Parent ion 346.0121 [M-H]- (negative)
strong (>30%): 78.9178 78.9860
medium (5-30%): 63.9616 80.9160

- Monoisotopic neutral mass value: 347.0191
- So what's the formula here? C13H18BrNO3S
- Note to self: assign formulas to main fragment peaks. 78.9860 CH3O2S-; 78.9178 Br-; 63.9616 O2S-
- Notable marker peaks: 78.9178 = bromide
- Which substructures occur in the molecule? amide; sulfone; benzene ring; aryl bromide
- Chemical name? N-[1-(2-bromophenyl)ethyl]-3-methanesulfonyl-2-methylpropanamide
- Elucidated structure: CC(CS(C)(=O)=O)C(=O)NC(C)c1ccccc1Br
- Instrument: Bruker timsTOF Pro 2
- Collision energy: 40 eV
- Collision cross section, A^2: 169.9
